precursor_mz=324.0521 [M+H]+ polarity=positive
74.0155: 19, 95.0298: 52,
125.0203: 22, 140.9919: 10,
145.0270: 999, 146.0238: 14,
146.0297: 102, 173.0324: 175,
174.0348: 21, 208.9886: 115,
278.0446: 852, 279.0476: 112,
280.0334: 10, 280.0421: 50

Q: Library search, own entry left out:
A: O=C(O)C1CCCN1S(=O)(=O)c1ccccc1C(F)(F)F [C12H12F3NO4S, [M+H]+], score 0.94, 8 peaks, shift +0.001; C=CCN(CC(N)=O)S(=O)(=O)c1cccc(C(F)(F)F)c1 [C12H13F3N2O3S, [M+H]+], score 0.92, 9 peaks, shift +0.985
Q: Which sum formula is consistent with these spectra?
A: C12H12F3NO4S
Q: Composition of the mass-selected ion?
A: C12H13F3NO4S+
Q: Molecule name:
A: 1-[3-(trifluoromethyl)benzenesulfonyl]pyrrolidine-2-carboxylic acid
Q: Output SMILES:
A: O=C(O)C1CCCN1S(=O)(=O)c1cccc(C(F)(F)F)c1
Q: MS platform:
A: Bruker timsTOF Pro 2
Q: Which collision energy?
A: 20/40/60 eV combined
Q: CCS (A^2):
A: 160.9
